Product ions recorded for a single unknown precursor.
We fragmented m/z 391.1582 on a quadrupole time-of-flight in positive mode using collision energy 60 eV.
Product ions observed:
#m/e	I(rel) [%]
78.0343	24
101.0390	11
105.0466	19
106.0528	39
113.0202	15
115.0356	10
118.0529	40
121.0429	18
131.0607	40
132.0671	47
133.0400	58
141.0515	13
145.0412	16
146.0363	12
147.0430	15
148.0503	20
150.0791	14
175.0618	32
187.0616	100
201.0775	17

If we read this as [M+H]+, the neutral should be 391.1582 - 1.0073 = 390.1509 Da.
Searched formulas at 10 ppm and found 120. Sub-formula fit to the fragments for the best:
C12H20F2N10OS -0.3 ppm, 100%
C19H20F2N4O3 +1.5 ppm, 100%
C17H25F2N2O4P -2.8 ppm, 100%
C18H25ClF2N2O3 -3.2 ppm, 100%
Result: C19H20F2N4O3 (+1.5 ppm, RDBE 11). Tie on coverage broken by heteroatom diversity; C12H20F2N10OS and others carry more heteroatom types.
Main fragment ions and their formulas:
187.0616 C9H7N4O+, loss of C10H14F2O2
175.0618 C8H7N4O+, loss of C11H14F2O2
133.0400 C7H5N2O+, loss of C12H16F2N2O2
131.0607 C8H7N2+, loss of C11H14F2N2O3
118.0529 C7H6N2+, loss of C12H15F2N2O3
106.0528 C6H6N2+, loss of C13H15F2N2O3
78.0343 C5H4N+, loss of C14H17F2N3O3
Proposed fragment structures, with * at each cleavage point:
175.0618 *CNc1cc(-c2nc(*)no2)ccn1
133.0400 *c1ccnc(NCC(*)O)c1
106.0528 *CNc1cc(*)ccn1
78.0343 *c1ccnc(*)c1
We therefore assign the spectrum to CC(C)c1noc(-c2ccnc(NCC(O)COc3ccc(F)c(F)c3)c2)n1, a compound of formula C19H20F2N4O3.
